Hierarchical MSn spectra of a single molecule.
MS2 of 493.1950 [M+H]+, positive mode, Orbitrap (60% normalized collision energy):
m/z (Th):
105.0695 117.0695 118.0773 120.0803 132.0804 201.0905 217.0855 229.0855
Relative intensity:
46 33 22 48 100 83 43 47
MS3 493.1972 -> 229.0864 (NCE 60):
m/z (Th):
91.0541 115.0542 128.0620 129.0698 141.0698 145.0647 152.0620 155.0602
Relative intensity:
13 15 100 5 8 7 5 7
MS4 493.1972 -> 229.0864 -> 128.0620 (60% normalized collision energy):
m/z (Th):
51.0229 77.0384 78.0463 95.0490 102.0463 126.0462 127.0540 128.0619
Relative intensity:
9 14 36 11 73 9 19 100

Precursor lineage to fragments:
C27H29N2O7+ -(C13H16N2O4)-> C14H13O3+ -(C4H5O3)-> C10H8+
Q: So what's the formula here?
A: C27H28N2O7
Q: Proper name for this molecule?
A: EiM07-17364
Q: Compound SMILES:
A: Cc1c(OCC(=O)NC(Cc2ccccc2)C(=O)NCCC(=O)O)ccc2c3c(c(=O)oc12)CCC3
